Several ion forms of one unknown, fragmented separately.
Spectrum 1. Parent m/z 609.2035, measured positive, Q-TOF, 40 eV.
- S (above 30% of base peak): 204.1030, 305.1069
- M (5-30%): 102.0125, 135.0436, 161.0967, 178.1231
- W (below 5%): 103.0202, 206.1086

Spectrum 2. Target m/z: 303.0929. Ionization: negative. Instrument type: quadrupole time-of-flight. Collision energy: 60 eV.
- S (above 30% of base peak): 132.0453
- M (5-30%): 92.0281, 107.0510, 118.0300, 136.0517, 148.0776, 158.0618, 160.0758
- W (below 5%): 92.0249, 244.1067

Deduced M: 304.0981 from 609.2035 as [2M+H]+, 304.1002 from 303.0929 as [M-H]-.
1. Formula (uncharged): C14H16N4O2S
2. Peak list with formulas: from the [2M+H]+ precursor, 305.1069 C14H17N4O2S+; 178.1231 C11H16NO+; 161.0967 C11H13O+; 102.0125 C2H4N3S+
3. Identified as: 2-(3-methoxyphenyl)-N-(1,3,4-thiadiazol-2-yl)pyrrolidine-1-carboxamide
4. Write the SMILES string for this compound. COc1cccc(C2CCCN2C(=O)Nc2nncs2)c1
